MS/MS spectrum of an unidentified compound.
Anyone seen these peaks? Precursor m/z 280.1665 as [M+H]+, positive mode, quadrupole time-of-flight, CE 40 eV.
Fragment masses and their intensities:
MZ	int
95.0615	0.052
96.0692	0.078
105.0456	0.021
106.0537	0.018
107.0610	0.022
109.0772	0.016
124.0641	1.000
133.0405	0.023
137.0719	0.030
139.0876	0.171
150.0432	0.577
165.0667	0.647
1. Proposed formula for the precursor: C14H22N3O3+
2. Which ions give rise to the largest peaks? 165.0667 C8H9N2O2+; 150.0432 C7H6N2O2+; 139.0876 C7H11N2O+; 124.0641 C6H8N2O+; 96.0692 C5H8N2+; 95.0615 C5H7N2+
3. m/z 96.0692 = C5H8N2+
4. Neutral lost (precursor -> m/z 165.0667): C6H13NO
5. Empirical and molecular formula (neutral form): C14H21N3O3
6. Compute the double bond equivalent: 6
7. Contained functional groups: methoxy; urea; pyridine
8. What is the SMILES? c1nc(OC)c(NC(=O)NC2(C)CCOCC2)cc1C
